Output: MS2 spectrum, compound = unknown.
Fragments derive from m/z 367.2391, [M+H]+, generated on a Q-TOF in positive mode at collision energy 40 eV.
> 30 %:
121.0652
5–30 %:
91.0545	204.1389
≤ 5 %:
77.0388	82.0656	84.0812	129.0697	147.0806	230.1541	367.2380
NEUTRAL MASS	366.2307
PRECURSOR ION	C23H31N2O2+
FRAGMENTS	204.1389 C13H18NO+; 121.0652 C8H9O+; 91.0545 C7H7+; 82.0656 C5H8N+
DIAGNOSTIC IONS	91.0545 = benzyl/tropylium; 77.0388 = phenyl
FORMULA	C23H30N2O2
RDBE	10
GROUPS	amide, methoxy, tertiary amine, benzene ring, piperidine
SMILES	COc1cccc(CN2CCC(NC(=O)CCCc3ccccc3)CC2)c1
NAME	N-{1-[(3-methoxyphenyl)methyl]piperidin-4-yl}-4-phenylbutanamide
